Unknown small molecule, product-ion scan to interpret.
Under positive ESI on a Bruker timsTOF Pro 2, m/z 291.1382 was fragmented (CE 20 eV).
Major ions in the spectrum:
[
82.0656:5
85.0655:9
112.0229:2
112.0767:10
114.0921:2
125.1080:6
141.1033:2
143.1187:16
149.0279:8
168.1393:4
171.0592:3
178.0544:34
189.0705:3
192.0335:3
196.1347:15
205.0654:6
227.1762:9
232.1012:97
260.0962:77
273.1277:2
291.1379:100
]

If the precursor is [M+H]+, then M = 291.1382 - 1.0073 = 290.1309 Da.
Candidates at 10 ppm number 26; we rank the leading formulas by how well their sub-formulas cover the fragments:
C12H22N2O4S +3.1 ppm, 100%
C10H16F2N6O2 +2.2 ppm, 94%
C12H20ClFN4O -0.2 ppm, 90%
C13H15FN6O +6.2 ppm, 89%
m/z 112.0229 fits C5H6NS+ from C12H22N2O4S but has no sub-formula in C10H16F2N6O2.
Result: C12H22N2O4S explains the most MS/MS signal at +3.1 ppm, RDBE 3.
Here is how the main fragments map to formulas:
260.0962 C11H18NO4S+, loss of methylamine (CH5N)
232.1012 C10H18NO3S+, loss of C2H5NO
178.0544 C6H12NO3S+, loss of C6H11NO
143.1187 C7H15N2O+, loss of C5H8O3S
112.0767 C6H10NO+, loss of C6H13NO3S
Bond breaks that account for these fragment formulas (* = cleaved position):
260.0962 *C(=O)C1CCN(S(=O)(=O)CC2CCCO2)CC1
232.1012 *C1CCN(S(=O)(=O)CC2CCCO2)CC1
143.1187 *N1CCC(C(=O)NC)CC1
Final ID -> CNC(=O)C1CCN(S(=O)(=O)CC2CCCO2)CC1 | C12H22N2O4S
Isomers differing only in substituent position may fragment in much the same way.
